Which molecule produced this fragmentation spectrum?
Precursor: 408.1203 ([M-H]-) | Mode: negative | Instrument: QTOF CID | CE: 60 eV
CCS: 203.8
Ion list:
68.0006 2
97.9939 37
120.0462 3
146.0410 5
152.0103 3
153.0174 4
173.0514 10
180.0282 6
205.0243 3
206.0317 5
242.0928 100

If [M-H]- is correct, the neutral compound is 408.1203 + 1.0073 = 409.1276 Da.
Elemental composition C22H20FN3O2S (+3.8 ppm, RDBE 14), picked from 168 formulas within 10 ppm.
The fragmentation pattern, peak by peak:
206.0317 C10H7FN2S-, loss of C12H12NO2
97.9939 C3H2N2S-, loss of C19H17FNO2
It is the C22H20FN3O2S compound drawn as O=C(Nc1ncc(Cc2ccc(F)cc2)s1)C1CCCN1C(=O)c1ccccc1.
